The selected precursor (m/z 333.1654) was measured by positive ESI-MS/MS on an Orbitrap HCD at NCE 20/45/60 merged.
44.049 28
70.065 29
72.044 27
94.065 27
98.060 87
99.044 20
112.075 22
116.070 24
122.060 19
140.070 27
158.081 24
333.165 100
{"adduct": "[M+H]+", "formula": "C14H24N2O7", "fragments": "140.070 C7H10NO2+; 98.060 C5H8NO+; 72.044 C3H6NO+; 70.065 C4H8N+; 44.049 C2H6N+", "class": "Organoheterocyclic compounds > Dioxanes > 1,4-dioxanes", "groups": "ketone; alcohol; secondary amine", "smiles": "CNC1C(O)C(NC)C2OC3(O)C(=O)CC(C)OC3OC2C1O", "name": "Spectinomycin", "main_family": "Streptomycetaceae"}
